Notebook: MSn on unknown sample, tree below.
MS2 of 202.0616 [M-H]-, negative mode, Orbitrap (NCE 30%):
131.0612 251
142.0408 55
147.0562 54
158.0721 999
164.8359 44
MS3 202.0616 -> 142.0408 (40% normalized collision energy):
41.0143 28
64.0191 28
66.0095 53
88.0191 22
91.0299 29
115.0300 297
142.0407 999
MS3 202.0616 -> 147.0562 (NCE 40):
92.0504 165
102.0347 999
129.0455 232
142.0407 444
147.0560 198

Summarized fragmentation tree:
C10H8N3O2- -(C2H4O2)-> C8H4N3-
C10H8N3O2- -(C2HNO)-> C8H7N2O-
Formula: C10H9N3O2
Smiles: O=C(O)CNc1ncnc2ccccc12
